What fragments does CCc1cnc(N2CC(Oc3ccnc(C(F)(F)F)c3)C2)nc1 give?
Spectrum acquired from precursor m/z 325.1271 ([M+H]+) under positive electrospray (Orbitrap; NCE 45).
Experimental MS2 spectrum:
**S, above 30% of base peak** 136.087	162.103
**M, 5-30%** 124.087	125.071	134.071	147.079	148.087	182.041	202.048	283.117
**W, below 5%** 150.103	200.052
